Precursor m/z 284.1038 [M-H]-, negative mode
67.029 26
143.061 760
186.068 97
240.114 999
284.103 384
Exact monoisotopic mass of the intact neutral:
285.1113
State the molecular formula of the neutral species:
C15H15N3O3
Which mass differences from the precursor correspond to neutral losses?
CO2 (carbon dioxide) to 240.114
Which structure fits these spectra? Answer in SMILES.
O=C(O)C1CCN(C(=O)c2ccc(-n3ccnc3)cc2)C1
Which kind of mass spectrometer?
Bruker timsTOF Pro 2
Collision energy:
stepped 20/40/60 eV
CCS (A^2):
179.5
